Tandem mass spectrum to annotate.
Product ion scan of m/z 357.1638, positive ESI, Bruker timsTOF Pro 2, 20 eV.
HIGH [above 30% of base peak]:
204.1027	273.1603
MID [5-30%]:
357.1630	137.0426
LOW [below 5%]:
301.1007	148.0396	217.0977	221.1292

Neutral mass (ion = [M+H]+): 357.1638 - 1.0073 = 356.1565 Da.
Formula: C20H24N2O2S, +1.9 ppm, RDBE 10 (one of 73 candidates at 10 ppm).
How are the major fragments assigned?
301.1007 C16H17N2O2S+, loss of butene (C4H8)
273.1603 C16H21N2O2+, loss of C4H4S
204.1027 C12H14NO2+, loss of C8H11NS
137.0426 C8H9S+, loss of C12H16N2O2
Fragmentation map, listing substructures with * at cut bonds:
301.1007 *NC(=O)c1ccc(C(=O)N2CCCC2c2cccs2)cc1
273.1603 *C1CCCN1C(=O)c1ccc(C(=O)NC(C)(C)C)cc1
204.1027 *C(=O)c1ccc(C(=O)NC(C)(C)C)cc1
137.0426 *CCCC(*)c1cccs1
These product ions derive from CC(C)(C)NC(=O)c1ccc(C(=O)N2CCCC2c2cccs2)cc1, molecular formula C20H24N2O2S.
